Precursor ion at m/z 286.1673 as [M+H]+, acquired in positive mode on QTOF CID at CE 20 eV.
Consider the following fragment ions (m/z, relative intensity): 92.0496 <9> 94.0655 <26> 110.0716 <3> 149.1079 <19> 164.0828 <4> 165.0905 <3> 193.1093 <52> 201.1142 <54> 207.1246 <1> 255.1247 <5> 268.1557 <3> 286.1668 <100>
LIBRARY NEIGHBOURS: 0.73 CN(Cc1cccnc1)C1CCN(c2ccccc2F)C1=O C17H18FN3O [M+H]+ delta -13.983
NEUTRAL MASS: 285.1590
CANDIDATE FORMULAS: C12H20FN5O2 (-0.3 ppm), C7H21ClFN9 (+2.7 ppm), C15H19N5O (+3.7 ppm), C9H21F2N5O3 (-4.3 ppm), C10H25FN3O3P (-6.1 ppm); 14 CHNOPSFCl formulas within 10 ppm
FORMULA: C15H19N5O
SMILES: n1cc(N2CCC(N(C)Cc3cccnc3)C2=O)cn1C
